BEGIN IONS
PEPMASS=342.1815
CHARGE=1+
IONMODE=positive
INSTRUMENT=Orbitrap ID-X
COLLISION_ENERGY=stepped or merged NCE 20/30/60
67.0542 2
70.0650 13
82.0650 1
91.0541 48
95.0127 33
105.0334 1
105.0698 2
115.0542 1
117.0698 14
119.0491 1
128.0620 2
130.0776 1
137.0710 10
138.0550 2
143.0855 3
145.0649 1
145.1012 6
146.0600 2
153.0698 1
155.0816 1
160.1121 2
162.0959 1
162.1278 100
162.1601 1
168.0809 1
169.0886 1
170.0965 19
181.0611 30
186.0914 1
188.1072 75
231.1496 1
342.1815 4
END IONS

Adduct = [M+H]+
Formula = C19H23N3O3
Groups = amide, urea, benzene ring, pyrrolidine, furan
Smiles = C1(Cc2ccccc2)CCCN1C(=O)NCCNC(=O)c1ccco1
